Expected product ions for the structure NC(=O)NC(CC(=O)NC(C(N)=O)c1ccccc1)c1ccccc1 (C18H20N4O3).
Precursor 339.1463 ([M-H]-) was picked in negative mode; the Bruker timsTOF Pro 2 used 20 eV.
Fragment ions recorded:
-----
(104.0515;3)
(132.0451;2)
(148.0770;66)
(236.1079;61)
(253.1350;47)
(254.1336;3)
(254.1446;3)
(278.1279;8)
(279.1143;14)
(279.1230;2)
(296.1417;100)
-----
Ion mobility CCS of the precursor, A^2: 182.5
